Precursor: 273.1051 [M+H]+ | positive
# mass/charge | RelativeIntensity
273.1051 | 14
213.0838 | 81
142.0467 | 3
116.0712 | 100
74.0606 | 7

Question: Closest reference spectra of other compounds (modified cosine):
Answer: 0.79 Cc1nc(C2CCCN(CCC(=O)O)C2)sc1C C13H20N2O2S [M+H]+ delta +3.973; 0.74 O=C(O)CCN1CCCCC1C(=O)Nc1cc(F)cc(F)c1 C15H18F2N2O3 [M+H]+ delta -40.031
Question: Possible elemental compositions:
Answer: C12H14F2N2O3 (+2.1 ppm), C10H16F4N2S (+2.9 ppm), C10H19F2O4P (-4.0 ppm), C20H13F (-8.5 ppm); 28 CHNOPSFCl formulas within 10 ppm
Question: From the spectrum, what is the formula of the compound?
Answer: C12H14F2N2O3
Question: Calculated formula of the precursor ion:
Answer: C12H15F2N2O3+
Question: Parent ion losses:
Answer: C2H4O2 (acetic acid) to 213.0838
Question: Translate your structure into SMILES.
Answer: CN(CCC(=O)O)CC(=O)Nc1cc(F)cc(F)c1
Question: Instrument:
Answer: Bruker timsTOF Pro 2
Question: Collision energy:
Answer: 20 eV
Question: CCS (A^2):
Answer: 164.4
